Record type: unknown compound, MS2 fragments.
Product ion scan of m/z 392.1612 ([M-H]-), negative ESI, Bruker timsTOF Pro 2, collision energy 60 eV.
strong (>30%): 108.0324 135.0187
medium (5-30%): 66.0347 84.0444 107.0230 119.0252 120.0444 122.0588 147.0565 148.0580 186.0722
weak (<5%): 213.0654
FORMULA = C22H23N3O4
SMILES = O=C(Nc1ccc(OCCc2ccccc2)nc1)N1CCOC(c2ccco2)C1
